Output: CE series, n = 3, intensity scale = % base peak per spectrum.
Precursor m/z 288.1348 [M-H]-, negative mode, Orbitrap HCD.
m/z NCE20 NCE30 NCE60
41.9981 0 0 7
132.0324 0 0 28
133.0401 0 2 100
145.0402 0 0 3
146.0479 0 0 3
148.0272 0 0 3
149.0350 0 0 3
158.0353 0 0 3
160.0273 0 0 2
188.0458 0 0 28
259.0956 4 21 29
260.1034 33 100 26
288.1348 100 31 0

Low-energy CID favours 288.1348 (C15H18N3O3-), whereas high-energy CID favours 133.0401 (C7H5N2O-).
fragments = 260.1034 C13H14N3O3-; 259.0956 C13H13N3O3-; 188.0458 C9H6N3O2-; 133.0401 C7H5N2O-; 132.0324 C7H4N2O-
formula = C15H19N3O3
smiles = CCOc1nc2ccc(C(=O)NCC3CCCO3)cc2[nH]1
